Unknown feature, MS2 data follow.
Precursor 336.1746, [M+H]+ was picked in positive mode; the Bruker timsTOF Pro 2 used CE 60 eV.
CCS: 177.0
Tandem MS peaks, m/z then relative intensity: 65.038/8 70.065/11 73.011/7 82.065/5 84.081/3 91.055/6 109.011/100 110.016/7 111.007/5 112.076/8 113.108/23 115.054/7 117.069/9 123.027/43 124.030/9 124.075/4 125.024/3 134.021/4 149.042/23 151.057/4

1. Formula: C17H25N3O2S
2. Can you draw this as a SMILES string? CCC(Sc1ccccc1)C(=O)N1CCCN(CC(N)=O)CC1
